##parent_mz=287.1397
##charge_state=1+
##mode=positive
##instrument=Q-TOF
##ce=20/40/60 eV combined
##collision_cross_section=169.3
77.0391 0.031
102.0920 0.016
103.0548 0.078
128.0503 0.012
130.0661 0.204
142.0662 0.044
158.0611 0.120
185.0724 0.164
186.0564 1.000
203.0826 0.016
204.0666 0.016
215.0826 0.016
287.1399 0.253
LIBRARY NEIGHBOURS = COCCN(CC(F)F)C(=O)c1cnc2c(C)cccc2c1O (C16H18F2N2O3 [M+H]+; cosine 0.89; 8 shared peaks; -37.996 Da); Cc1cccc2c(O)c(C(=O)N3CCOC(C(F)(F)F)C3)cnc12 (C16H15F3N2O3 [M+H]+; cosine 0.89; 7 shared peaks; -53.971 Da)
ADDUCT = [M+H]+
CANDIDATE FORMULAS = C16H18N2O3 (+2.4 ppm), C14H15FN6 (-6.3 ppm), C11H18F4N2O2 (+6.9 ppm); 30 CHNOPSFCl formulas within 10 ppm
FORMULA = C16H18N2O3
FRAGMENTS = 186.0564 C11H8NO2+, 185.0724 C11H9N2O+, 130.0661 C9H8N+
GROUPS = amide; benzene ring; pyridine
SMILES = Cc1cccc2c(O)c(C(=O)NC3CCOCC3)cnc12
NAME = 4-hydroxy-8-methyl-N-(oxan-4-yl)quinoline-3-carboxamide
